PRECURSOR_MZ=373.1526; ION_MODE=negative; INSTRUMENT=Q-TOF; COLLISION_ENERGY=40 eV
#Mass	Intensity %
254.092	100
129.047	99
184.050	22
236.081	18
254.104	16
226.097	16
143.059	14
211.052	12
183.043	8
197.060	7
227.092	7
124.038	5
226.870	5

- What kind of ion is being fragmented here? [M+HCOO]-
- Write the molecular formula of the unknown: C17H20N4O3
- Assign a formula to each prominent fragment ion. 254.092 C14H12N3O2-, 184.050 C10H6N3O-, 129.047 C8H5N2-
- What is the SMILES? CNC(=O)CC1(O)CCCN(C(=O)c2ccnc3ccncc23)C1
- Substance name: 2-[3-hydroxy-1-(1,6-naphthyridine-4-carbonyl)piperidin-3-yl]-N-methylacetamide
